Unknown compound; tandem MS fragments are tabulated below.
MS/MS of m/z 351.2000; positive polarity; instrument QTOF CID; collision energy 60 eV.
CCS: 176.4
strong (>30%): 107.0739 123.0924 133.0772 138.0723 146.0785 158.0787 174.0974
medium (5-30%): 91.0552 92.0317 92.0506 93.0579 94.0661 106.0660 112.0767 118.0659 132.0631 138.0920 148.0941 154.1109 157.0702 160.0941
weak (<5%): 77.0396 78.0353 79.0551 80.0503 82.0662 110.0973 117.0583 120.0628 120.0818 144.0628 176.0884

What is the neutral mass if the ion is [M+H]+? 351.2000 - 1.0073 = 350.1927 Da.
Searched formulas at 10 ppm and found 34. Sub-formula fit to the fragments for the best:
C16H29F2N2O2P -2.1 ppm, 84%
C18H24F2N4O +2.6 ppm, 96%
C11H21F3N10 +7.0 ppm, 90%
A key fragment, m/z 112.0767, matches C6H10NO+ derived from C18H24F2N4O and has no counterpart in C11H21F3N10.
Consensus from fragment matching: C18H24F2N4O (+2.6 ppm error, RDBE 8).
Assign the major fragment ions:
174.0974 C8H12F2N2+, loss of C10H13N2O
158.0787 C8H10F2N+, loss of C10H15N3O
154.1109 C8H14N2O+, loss of C10H11F2N2
148.0941 C7H12F2N+, loss of C11H13N3O
146.0785 C7H10F2N+, loss of C11H15N3O
112.0767 C6H10NO+, loss of C12H15F2N3
92.0317 C3H4F2N+, loss of C15H21N3O
Proposed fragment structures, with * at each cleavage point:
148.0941 *C1CCN(CC(F)F)CC1
146.0785 *C1CCN(CC(F)F)CC1
112.0767 *C(=O)C1CCN(*)CC1
Compound: Cc1nc2ccccc2n1CCNC(=O)C1CCN(CC(F)F)CC1; Formula: C18H24F2N4O
